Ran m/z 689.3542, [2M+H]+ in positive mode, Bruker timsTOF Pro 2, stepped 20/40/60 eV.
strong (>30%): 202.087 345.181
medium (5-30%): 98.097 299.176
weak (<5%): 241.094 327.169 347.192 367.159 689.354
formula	C19H24N2O4
fragments	345.181 C19H25N2O4+, 299.176 C18H23N2O2+, 202.087 C12H12NO2+, 98.097 C6H12N+
name	1-{4-[(2-oxopyrrolidin-1-yl)methyl]benzamido}cyclohexane-1-carboxylic acid
smiles	O=C(NC1(C(=O)O)CCCCC1)c1ccc(CN2CCCC2=O)cc1
